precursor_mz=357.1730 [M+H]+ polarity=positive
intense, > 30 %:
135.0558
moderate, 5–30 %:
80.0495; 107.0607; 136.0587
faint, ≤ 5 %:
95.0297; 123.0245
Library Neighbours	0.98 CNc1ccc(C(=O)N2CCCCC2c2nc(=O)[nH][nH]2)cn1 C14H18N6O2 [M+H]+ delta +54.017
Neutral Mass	356.1649
Candidate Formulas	C19H21FN4O2 (+2.4 ppm), C18H26ClFN2O2 (-2.7 ppm), C11H25FN6O4S (+4.3 ppm), C15H30Cl2N2O3 (+6.7 ppm); 62 CHNOPSFCl formulas within 10 ppm
Formula	C19H21FN4O2
Smiles	N1(C(=O)c2cnn3c2CCC3)CCCN(C(=O)c2ccc(F)cc2)CC1
Instrument	Bruker timsTOF Pro 2
Collision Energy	60 eV
Ccs	179.8
